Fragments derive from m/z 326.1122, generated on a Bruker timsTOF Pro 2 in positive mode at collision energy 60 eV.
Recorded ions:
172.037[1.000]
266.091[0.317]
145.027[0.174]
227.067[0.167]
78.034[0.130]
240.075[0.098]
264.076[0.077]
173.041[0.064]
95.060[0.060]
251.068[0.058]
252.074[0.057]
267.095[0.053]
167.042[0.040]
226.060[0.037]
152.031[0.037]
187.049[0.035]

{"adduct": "[M+H]+", "neutral_losses": "C3H6O2 (C3H6O2 (methyl acetate or propionic acid)) to 252.074", "formula": "C15H14F3N3O2", "name": "methyl 3-[3-(trifluoromethyl)phenyl]-5H,6H,7H,8H-[1,2,4]triazolo[4,3-a]pyridine-6-carboxylate", "smiles": "COC(=O)C1CCc2nnc(-c3cccc(C(F)(F)F)c3)n2C1"}
